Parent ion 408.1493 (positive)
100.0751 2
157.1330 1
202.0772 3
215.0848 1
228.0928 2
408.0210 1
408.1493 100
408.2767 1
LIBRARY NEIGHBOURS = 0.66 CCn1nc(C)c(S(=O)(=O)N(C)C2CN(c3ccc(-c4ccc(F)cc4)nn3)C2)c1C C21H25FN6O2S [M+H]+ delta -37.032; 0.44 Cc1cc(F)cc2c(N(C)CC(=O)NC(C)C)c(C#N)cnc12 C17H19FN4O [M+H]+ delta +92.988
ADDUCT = [M+H]+
CANDIDATE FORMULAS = C10H26FN7O5S2 (-0.2 ppm), C11H25ClF2N7O3P (+1.8 ppm), C18H22FN5O3S (-1.8 ppm), C23H22ClN3O2 (+4.8 ppm), C15H29ClF2NO5P (-4.8 ppm); 71 CHNOPSFCl formulas within 5 ppm
FORMULA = C18H22FN5O3S
PRECURSOR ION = C18H23FN5O3S+
SMILES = C1C(N(C)S(=O)(=O)N2CCOCC2)CN1c1ccc(-c2ccc(F)cc2)nn1
INSTRUMENT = Orbitrap ID-X
COLLISION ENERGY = NCE 20%
